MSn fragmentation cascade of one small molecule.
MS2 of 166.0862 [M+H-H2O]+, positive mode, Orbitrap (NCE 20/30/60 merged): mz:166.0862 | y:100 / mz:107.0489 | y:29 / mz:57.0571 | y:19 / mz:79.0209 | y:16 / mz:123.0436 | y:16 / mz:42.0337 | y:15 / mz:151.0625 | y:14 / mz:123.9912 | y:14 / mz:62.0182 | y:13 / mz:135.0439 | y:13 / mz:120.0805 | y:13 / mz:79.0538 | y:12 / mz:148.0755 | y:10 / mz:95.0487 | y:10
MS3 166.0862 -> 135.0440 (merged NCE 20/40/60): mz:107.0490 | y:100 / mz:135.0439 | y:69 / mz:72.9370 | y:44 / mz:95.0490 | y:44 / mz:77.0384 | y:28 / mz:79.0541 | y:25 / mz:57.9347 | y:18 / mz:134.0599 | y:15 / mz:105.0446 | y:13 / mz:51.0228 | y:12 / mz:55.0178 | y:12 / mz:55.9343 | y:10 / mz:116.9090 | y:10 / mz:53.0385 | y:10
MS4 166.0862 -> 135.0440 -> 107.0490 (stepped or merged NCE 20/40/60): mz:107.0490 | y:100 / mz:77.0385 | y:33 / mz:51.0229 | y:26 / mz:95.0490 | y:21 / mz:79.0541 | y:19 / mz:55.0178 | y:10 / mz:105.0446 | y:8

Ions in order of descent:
C9H12NO2+ -(CH5N)-> C8H7O2+ -(CO)-> C7H7O+
Question: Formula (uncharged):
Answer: C9H13NO3
Question: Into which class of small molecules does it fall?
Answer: Phenols
Question: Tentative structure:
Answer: c1c(C(O)CNC)ccc(O)c1O
Question: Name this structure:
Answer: DL-Adrenaline
